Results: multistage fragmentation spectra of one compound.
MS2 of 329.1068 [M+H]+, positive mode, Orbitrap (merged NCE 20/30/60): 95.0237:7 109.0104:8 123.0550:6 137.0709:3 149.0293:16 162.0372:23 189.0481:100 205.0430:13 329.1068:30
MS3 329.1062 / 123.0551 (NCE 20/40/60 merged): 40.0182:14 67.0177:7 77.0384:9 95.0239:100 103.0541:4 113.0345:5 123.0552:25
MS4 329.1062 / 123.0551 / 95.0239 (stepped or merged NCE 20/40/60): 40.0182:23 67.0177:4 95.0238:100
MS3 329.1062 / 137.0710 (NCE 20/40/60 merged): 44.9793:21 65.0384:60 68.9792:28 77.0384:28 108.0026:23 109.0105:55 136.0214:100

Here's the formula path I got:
C16H17N4O2S+, minus C10H10N2OS gives C6H7N2O+, minus C2H4 gives C4H3N2O+
C16H17N4O2S+, minus C9H8N2OS gives C7H9N2O+
Formula	C16H16N4O2S
Smiles	CCn1nccc1C(=O)OC1CN(c2nc3ccccc3s2)C1
